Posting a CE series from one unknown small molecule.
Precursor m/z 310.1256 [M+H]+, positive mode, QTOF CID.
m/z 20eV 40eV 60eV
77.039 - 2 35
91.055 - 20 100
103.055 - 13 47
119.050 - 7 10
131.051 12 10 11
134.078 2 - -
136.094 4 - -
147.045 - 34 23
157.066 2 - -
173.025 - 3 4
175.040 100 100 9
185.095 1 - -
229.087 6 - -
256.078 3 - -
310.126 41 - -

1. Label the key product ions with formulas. 175.040 C10H7O3+; 77.039 C6H5+
2. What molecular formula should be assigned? C16H17F2NO3
3. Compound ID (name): 3-{[cyclobutyl(2,2-difluoroethyl)amino]methyl}-1-benzofuran-2-carboxylic acid
4. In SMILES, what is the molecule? O=C(O)c1oc2ccccc2c1CN(CC(F)F)C1CCC1
